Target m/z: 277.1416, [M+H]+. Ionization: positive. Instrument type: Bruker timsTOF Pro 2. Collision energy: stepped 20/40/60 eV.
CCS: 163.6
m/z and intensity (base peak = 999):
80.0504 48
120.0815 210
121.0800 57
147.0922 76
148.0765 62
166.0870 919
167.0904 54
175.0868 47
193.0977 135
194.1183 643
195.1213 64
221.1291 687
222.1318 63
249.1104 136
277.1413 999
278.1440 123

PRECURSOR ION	C12H17N6O2+
NEUTRAL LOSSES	C2H4 (ethylene) to 249.1104
FORMULA	C12H16N6O2
RDBE	8
GROUPS	ester; aniline nitrogen; piperidine
SMILES	n1nc2ccc(N3CCCC(C(=O)OCC)C3)nn2n1
